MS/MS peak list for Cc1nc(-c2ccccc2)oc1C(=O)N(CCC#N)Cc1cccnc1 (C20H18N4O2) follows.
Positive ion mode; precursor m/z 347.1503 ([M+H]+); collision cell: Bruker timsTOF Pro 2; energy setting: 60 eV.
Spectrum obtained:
77.039 5 C6H5+
89.039 2
92.050 20 C6H6N+
93.058 14 C6H7N+
104.050 31 C7H6N+
105.034 3
107.061 2 C6H7N2+
119.061 2 C7H7N2+
130.065 100 C9H8N+
158.060 4 C10H8NO+
